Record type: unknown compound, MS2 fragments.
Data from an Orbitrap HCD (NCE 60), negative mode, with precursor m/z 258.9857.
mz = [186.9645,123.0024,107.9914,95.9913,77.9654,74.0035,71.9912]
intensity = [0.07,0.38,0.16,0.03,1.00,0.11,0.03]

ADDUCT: [M-H]-
NEUTRAL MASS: 259.9925
PRECURSOR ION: C8H7N2O4S2-
FRAGMENTS: 186.9645 C5H3N2O2S2-, 107.9914 C5H2NS-, 77.9654 NO2S-
FORMULA: C8H8N2O4S2
SMILES: N#Cc1sccc1S(=O)(=O)NCCC(=O)O
